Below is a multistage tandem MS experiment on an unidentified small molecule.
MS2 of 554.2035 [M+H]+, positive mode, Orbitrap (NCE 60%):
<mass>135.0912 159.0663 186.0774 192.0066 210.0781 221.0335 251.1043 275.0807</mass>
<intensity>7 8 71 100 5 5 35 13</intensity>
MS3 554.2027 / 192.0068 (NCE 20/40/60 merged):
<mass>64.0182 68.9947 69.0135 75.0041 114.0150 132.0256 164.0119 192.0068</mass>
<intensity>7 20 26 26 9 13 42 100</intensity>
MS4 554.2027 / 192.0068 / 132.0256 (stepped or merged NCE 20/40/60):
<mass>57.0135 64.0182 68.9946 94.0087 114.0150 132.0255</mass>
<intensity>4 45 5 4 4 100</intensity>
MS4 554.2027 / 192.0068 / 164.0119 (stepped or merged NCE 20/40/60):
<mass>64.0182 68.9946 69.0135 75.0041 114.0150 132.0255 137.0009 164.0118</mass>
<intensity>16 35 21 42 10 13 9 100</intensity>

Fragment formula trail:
C26H24F4N9O+, minus C19H22N8 gives C7H2F4NO+, minus CO gives C6H2F4N+
1. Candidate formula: C26H23F4N9O
2. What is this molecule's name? Itacitinib
3. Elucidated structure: N#CCC1(n2cc(-c3ncnc4[nH]ccc34)cn2)CN(C2CCN(C(=O)c3ccnc(C(F)(F)F)c3F)CC2)C1
